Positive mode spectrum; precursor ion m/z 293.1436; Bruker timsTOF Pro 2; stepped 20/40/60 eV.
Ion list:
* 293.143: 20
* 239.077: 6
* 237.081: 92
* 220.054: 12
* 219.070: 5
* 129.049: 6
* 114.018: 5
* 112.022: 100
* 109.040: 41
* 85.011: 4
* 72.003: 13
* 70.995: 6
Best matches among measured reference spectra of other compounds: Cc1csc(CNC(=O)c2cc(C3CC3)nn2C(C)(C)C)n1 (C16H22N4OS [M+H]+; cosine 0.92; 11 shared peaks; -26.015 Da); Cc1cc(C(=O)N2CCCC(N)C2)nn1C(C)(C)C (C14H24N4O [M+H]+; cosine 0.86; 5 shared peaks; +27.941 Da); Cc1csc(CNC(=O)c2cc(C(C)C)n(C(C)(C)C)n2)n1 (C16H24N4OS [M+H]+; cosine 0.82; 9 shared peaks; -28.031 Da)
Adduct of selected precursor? [M+H]+
Neutral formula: C14H20N4OS
Which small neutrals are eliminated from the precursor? C4H8 (butene) to 237.081
Proposed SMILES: Cc1csc(CNC(=O)c2cc(C)n(C(C)(C)C)n2)n1
